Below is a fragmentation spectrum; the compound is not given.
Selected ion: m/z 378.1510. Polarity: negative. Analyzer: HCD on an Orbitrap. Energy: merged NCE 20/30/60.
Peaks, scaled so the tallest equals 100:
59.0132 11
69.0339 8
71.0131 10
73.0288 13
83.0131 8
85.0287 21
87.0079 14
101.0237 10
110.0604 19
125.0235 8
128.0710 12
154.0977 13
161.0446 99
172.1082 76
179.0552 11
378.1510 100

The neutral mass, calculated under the [M-H]- assumption, is 378.1510 + 1.0073 = 379.1583 Da.
5 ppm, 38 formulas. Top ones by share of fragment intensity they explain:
C13H20F3N7O3 +0.8 ppm, 100%
C15H26FN3O5S +1.5 ppm, 97%
C14H25N3O9 -2.1 ppm, 100%
C10H21F4N7O4 -2.2 ppm, 98%
C11H25F3N5O4P -3.6 ppm, 98%
Rather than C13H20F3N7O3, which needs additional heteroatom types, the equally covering C14H25N3O9 is selected (-2.1 ppm, RDBE 4).
Major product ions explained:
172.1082 C7H14N3O2-, loss of C7H10O7
161.0446 C6H9O5-, loss of C8H15N3O4
154.0977 C7H12N3O-, loss of C7H12O8
110.0604 C6H8NO-, loss of C8H16N2O8
87.0079 C3H3O3-, loss of C11H21N3O6
85.0287 C4H5O2-, loss of C10H19N3O7
73.0288 C3H5O2-, loss of C11H19N3O7
Parts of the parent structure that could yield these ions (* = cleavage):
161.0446 *C1C(O)C(O)C(O)C(O)C1O
154.0977 *C(N)=NC1CC(N)C(*)OC1C
110.0604 *C1CC(N)C(*)OC1C
The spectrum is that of Kasuminl, C14H25N3O9, SMILES CC1OC(OC2C(O)C(O)C(O)C(O)C2O)C(N)CC1N=C(N)C(=O)O.
